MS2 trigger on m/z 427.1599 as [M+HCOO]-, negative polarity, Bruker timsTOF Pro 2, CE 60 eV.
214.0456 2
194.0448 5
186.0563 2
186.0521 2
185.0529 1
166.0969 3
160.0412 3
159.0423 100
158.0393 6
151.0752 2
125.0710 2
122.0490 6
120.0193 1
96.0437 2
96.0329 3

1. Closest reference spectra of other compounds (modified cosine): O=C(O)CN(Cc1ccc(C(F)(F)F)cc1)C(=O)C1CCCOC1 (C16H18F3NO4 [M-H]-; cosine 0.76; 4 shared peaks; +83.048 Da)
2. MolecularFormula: C18H21F3N4O2
3. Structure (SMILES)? Cc1noc(C2CCN(C(=O)NCc3ccc(C(F)(F)F)cc3C)CC2)n1
4. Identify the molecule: 4-(3-methyl-1,2,4-oxadiazol-5-yl)-N-{[2-methyl-4-(trifluoromethyl)phenyl]methyl}piperidine-1-carboxamide
